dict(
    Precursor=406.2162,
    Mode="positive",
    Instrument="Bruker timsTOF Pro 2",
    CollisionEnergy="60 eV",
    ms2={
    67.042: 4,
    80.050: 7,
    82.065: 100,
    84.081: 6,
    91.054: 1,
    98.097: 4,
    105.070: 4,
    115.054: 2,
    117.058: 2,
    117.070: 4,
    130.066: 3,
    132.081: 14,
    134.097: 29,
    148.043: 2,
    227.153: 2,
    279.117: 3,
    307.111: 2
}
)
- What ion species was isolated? [M+H]+
- Theoretical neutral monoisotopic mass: 405.2086
- Which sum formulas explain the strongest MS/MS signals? 134.097 C9H12N+; 132.081 C9H10N+; 82.065 C5H8N+
- Identify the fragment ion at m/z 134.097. C9H12N+
- What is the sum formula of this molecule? C21H31N3O3S
- Moieties: amide, sulfonamide, benzene ring, piperidine
- Structure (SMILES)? C1CC(C)CCN1S(=O)(=O)N1CCC(C(=O)N2CCc3ccccc3C2)CC1
